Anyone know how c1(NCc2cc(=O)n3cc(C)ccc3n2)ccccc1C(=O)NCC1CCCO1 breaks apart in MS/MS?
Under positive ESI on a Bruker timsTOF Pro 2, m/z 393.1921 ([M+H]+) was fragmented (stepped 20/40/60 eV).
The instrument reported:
292.1087:100 393.1933:50 173.0714:45 145.0765:24 120.0447:11 92.0498:10 264.1137:7 236.1187:7 274.0980:6 246.1028:6 119.0606:5 248.1190:3
Collision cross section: 198.9
